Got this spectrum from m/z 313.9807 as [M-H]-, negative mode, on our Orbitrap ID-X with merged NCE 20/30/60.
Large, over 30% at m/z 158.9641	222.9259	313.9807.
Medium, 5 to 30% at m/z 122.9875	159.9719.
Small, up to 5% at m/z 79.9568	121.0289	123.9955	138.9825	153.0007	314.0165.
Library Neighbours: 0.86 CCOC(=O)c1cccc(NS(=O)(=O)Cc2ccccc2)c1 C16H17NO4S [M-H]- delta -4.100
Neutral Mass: 314.9888
Candidate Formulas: C9HClF3N7O (-1.1 ppm), C9H9ClF2NO5P (+1.5 ppm), C13H11Cl2NO2S (-2.5 ppm); 34 CHNOPSFCl formulas within 5 ppm
Formula: C13H11Cl2NO2S
Groups: aniline nitrogen; sulfonamide; benzene ring; aryl chloride
Smiles: O=S(=O)(Cc1ccccc1)Nc1ccc(Cl)cc1Cl
Name: N-(2,4-dichlorophenyl)-1-phenylmethanesulfonamide
